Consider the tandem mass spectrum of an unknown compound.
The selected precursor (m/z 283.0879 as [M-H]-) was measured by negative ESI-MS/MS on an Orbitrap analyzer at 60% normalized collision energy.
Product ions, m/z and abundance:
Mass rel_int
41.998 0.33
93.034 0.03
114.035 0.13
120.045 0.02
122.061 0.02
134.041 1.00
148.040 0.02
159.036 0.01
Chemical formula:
C16H13FN2O2
What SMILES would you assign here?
O=C(NCc1cccc(O)c1)c1cc2cc(F)ccc2[nH]1
